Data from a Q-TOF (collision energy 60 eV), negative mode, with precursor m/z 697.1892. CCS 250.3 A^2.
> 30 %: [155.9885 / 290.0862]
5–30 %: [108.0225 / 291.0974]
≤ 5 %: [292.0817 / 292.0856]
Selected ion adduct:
[2M-H]-
Neutral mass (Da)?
349.0984
Suggest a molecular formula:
C17H19NO5S
Structure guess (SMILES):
Cc1cc(C)cc(N(C)S(=O)(=O)c2ccc(OCC(=O)O)cc2)c1
